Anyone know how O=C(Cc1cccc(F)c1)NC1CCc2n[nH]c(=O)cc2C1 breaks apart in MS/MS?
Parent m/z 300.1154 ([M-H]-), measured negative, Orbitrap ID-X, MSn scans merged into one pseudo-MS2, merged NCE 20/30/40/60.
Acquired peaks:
{(190.062, 1.000) C9H8N3O2-, (147.056, 0.682) C8H7N2O-, (109.046, 0.623) C7H6F-, (300.115, 0.370) C16H15FN3O2-, (41.998, 0.281) CNO-, (117.035, 0.140) C8H5O-, (89.040, 0.089) C7H5-, (145.041, 0.071) C8H5N2O-}
